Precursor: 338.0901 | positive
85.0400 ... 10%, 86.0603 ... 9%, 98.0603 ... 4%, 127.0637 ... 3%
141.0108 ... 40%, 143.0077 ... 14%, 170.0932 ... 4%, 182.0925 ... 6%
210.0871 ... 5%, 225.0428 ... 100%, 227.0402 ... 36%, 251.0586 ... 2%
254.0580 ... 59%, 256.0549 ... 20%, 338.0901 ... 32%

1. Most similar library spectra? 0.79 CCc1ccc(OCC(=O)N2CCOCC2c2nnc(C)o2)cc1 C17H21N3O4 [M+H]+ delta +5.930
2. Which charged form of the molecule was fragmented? [M+H]+
3. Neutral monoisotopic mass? 337.0829
4. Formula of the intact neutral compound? C15H16ClN3O4
5. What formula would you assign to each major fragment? 254.0580 C12H13ClNO3+, 141.0108 C7H6ClO+, 85.0400 C3H5N2O+
6. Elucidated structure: Cc1nnc(C2COCCN2C(=O)COc2cccc(Cl)c2)o1
7. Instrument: Bruker timsTOF Pro 2
8. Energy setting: 20 eV
9. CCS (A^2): 168.4
